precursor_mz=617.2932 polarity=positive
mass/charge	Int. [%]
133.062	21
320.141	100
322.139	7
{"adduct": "[2M+Na]+", "formula": "C14H23N3O2S", "smiles": "CN(c1ccn(C)n1)S(=O)(=O)CC12CCC(CC1)CC2", "name": "1-{bicyclo[2.2.2]octan-1-yl}-N-methyl-N-(1-methyl-1H-pyrazol-3-yl)methanesulfonamide", "instrument": "Bruker timsTOF Pro 2", "collision_energy": "40 eV", "ccs": "247.3"}
